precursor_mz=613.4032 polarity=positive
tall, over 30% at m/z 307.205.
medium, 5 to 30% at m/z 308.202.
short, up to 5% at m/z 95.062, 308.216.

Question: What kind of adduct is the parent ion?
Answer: [2M+H]+
Question: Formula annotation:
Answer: C15H23FN6
Question: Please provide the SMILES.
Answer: Cn1cncc1CNCC1CC(F)CN1Cc1ccnn1C
Question: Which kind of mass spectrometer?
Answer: Bruker timsTOF Pro 2
Question: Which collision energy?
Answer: 20 eV
